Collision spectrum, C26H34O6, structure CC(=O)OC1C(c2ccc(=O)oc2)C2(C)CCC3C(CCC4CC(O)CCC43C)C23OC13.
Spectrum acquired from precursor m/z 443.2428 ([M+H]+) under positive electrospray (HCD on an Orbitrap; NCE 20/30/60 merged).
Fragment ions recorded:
79.0539 57
81.0696 59
91.0539 58
93.0697 68
105.0697 82
151.0389 71
187.1482 71
443.2435 100
